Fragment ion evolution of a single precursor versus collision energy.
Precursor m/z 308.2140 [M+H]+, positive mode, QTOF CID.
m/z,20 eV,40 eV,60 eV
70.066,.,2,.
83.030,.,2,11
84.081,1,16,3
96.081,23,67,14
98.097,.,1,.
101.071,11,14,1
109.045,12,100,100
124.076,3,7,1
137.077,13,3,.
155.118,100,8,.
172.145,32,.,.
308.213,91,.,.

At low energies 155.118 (C8H15N2O+) dominates the spectrum; 109.045 (C7H6F+) does so at high energies.
{"fragments": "172.145 C8H18N3O+, 155.118 C8H15N2O+, 137.077 C9H10F+, 109.045 C7H6F+, 101.071 C4H9N2O+, 96.081 C6H10N+, 84.081 C5H10N+", "formula": "C17H26FN3O", "smiles": "CCC(NC1CCN(CC(=O)NC)CC1)c1cccc(F)c1"}
